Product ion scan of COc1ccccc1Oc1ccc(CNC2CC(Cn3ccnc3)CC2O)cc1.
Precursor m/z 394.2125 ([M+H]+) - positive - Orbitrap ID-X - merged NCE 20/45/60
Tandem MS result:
data = {69.0446: (8, "C3H5N2+"), 91.0542: (3, "C7H7+"), 142.0777: (4, "C11H10+"), 170.0727: (18, "C12H10O+"), 185.0962: (8, "C13H13O+"), 198.0676: (16, "C13H10O2+"), 213.0911: (100, "C14H13O2+"), 394.2125: (17, "C23H28N3O3+")}
